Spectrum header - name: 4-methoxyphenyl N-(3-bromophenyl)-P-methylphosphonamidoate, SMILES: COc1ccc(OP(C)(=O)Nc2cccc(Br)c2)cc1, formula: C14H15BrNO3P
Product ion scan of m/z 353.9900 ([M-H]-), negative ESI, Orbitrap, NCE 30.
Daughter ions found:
msms <- data.frame(mz = c(76.979, 78.918, 108.021, 123.044, 229.936, 260.978, 276.001, 353.988),
  intensity = c(44, 70, 89, 60, 999, 96, 35, 53),
  ion = c("CH2O2P-", "Br-", NA, "C7H7O2-", "C7H6BrNOP-", NA, NA, "C14H14BrNO3P-"))
